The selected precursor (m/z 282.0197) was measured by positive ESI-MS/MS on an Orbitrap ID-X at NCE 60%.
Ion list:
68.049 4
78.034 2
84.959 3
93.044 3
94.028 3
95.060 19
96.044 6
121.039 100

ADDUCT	[M+H]+
NEUTRAL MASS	281.0123
FORMULA	C12H9Cl2N3O
SMILES	O=C(Nc1cccnc1)Nc1cc(Cl)ccc1Cl
